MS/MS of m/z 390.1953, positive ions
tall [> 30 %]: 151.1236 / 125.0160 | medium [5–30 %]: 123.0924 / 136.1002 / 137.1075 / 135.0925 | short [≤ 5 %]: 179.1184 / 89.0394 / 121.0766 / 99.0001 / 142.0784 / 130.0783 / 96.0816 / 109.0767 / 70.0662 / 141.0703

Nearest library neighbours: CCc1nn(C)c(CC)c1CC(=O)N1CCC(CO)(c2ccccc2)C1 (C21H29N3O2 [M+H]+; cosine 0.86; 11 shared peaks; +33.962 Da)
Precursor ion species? [M+H]+
Formula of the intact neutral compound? C21H28ClN3O2
What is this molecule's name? N-{3-[(4-chlorophenyl)methyl]oxolan-3-yl}-2-(3,5-diethyl-1-methyl-1H-pyrazol-4-yl)acetamide
Any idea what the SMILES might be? CCc1nn(C)c(CC)c1CC(=O)NC1(Cc2ccc(Cl)cc2)CCOC1
MS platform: Bruker timsTOF Pro 2
Collision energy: 60 eV
Collision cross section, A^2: 186.7
